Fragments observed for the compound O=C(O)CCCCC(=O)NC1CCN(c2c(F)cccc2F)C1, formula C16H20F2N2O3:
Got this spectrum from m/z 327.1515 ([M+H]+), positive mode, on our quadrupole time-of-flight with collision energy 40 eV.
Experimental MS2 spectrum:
mass/charge:
182.079,140.032,142.047,101.060,83.050,111.045,180.063,199.105
norm. int.:
1.000,0.271,0.089,0.067,0.052,0.050,0.049,0.030
Collision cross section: 171.1
